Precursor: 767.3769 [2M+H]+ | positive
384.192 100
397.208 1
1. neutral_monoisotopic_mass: 383.1845
2. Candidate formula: C21H25N3O4
3. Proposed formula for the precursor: C42H51N6O8+
4. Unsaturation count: 11
5. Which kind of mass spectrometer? Bruker timsTOF Pro 2
6. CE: 20 eV
7. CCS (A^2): 262.7
